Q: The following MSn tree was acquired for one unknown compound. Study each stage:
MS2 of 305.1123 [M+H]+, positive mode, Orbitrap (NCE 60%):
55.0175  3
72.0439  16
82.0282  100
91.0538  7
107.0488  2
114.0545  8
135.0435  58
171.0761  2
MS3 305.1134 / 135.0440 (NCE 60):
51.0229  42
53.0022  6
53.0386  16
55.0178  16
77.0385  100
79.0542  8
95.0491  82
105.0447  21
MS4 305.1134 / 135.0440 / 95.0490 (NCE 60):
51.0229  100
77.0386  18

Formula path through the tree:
C15H17N2O5+, minus C7H10N2O3 gives C8H7O2+, minus C2O gives C6H7O+
Question: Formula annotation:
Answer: C15H16N2O5
Question: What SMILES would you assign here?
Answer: c1(Oc2ccc(C)cc2C(=O)OC)cc(=O)n(C)c(=O)n1C
Question: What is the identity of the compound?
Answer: methyl 2-[(1,3-dimethyl-2,6-dioxo-1,2,3,6-tetrahydro-4-pyrimidinyl)oxy]-5-methylbenzoate
